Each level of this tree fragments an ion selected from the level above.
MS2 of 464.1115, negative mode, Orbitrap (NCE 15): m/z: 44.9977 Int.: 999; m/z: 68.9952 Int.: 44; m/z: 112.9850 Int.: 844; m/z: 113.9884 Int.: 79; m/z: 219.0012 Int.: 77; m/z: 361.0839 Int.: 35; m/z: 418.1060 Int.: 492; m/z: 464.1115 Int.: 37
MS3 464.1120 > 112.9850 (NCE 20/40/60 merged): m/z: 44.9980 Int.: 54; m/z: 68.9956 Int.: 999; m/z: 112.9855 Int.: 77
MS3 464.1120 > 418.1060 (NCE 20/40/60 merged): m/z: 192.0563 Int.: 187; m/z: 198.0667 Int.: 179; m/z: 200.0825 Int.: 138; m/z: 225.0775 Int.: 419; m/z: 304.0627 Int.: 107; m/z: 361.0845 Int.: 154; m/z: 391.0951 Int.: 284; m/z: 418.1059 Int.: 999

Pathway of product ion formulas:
C23H19ClN5O4- -(CH2O2)-> C22H17ClN5O2-
{"adduct": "[M+HCOO]-", "formula": "C22H18ClN5O2", "smiles": "CNC(=O)c1ccc(-c2cnc3cnc(C(=O)N(C)c4ccc(Cl)cc4)cn23)cc1"}
